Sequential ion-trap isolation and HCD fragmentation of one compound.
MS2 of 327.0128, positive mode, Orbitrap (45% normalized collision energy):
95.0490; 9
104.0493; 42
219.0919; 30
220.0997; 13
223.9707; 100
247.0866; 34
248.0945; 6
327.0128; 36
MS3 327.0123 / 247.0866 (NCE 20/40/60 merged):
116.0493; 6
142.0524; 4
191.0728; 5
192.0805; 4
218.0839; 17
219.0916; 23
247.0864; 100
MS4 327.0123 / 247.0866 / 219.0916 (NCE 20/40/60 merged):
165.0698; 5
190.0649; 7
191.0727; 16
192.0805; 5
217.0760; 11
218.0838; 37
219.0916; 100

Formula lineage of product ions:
C16H12BrN2O+, minus BrH gives C16H11N2O+, minus CO gives C15H11N2+
Which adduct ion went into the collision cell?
[M+H]+
Anyone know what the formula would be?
C16H11BrN2O
Assigned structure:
O=c1c(Br)cc(-c2ccccn2)cn1-c1ccccc1
